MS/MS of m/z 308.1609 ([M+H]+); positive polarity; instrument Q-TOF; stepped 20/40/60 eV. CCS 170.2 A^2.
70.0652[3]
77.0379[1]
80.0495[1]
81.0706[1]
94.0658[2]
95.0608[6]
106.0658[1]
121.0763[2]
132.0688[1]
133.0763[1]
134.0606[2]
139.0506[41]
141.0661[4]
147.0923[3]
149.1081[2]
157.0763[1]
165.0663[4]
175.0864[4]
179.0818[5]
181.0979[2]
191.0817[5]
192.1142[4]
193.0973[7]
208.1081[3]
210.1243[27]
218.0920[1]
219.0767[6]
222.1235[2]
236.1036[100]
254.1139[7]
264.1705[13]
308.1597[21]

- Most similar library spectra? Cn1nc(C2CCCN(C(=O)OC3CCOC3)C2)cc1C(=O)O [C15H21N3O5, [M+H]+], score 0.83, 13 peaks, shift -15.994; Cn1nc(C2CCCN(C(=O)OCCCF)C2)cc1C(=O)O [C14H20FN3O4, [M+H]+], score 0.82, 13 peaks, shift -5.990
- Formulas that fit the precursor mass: C15H21N3O4 (+1.4 ppm), C14H26ClNO4 (-4.6 ppm), C13H18FN7O (-6.7 ppm), C14H24F2NO2P (+7.7 ppm); 21 CHNOPSFCl formulas within 10 ppm
- Write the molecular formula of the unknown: C15H21N3O4
- What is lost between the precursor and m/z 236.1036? C4H8O
- Functional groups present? carboxylic acid, carbamate, piperidine, pyrazole
- Proposed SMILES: Cn1nc(C2CCCN(C(=O)OCC3CC3)C2)cc1C(=O)O
